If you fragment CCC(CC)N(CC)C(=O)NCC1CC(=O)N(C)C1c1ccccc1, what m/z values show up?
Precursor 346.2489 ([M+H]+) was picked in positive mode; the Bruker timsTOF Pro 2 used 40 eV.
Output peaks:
mz,intensity,formula
71.0859,29,C5H11+
72.0447,64,C3H6NO+
91.0550,51,C7H7+
117.0713,7,C9H9+
119.0865,7,C9H11+
129.0706,7,C10H9+
131.0864,9,C10H11+
142.1234,32,C8H16NO+
174.0930,12,C11H12NO+
176.1079,100,C11H14NO+
205.1332,9,C12H17N2O+
231.1129,6,C13H15N2O2+
